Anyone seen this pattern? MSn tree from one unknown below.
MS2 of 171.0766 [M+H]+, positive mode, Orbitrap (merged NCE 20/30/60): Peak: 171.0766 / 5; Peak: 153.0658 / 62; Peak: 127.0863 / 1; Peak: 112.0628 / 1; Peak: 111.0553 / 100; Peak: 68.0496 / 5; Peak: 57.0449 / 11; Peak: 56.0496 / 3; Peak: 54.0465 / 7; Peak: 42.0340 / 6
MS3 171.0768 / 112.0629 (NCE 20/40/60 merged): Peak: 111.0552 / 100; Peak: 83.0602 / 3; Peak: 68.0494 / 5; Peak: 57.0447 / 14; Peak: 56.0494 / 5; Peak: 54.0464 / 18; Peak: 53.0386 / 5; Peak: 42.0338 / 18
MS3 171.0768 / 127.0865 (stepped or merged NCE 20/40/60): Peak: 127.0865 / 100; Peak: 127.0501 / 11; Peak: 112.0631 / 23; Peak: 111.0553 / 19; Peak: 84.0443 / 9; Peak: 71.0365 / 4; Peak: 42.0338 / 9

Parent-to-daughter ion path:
C7H11N2O3+, minus C2H3O2 gives C5H8N2O+
C7H11N2O3+, minus CO2 gives C6H11N2O+
Molecular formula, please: C7H10N2O3
What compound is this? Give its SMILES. CC1=NNC(=O)C1CCC(=O)O
